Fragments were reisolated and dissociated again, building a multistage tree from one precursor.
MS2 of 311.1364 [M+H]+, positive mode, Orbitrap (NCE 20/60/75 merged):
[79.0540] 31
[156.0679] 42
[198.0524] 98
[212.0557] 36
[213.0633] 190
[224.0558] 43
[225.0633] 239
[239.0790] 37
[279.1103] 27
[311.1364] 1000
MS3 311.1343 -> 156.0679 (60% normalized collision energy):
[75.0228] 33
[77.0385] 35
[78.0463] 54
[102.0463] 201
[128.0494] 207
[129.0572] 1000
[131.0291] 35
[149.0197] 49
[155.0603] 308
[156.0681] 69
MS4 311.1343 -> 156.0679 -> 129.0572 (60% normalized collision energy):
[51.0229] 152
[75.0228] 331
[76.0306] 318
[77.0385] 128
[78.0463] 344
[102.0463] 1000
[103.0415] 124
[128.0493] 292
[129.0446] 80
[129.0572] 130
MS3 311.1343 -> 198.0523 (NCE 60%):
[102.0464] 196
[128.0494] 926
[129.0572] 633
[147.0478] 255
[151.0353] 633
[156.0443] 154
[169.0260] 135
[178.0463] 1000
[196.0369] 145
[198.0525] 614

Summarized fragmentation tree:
C16H18F3N2O+ -(C6H10F3O)-> C10H8N2+ -(CHN)-> C9H7N+
C16H18F3N2O+ -(C6H11NO)-> C10H7F3N+
1. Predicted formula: C16H17F3N2O
2. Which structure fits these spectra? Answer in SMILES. c1cc(C(F)(F)F)cc2nccc(N3CCCC(CO)C3)c12
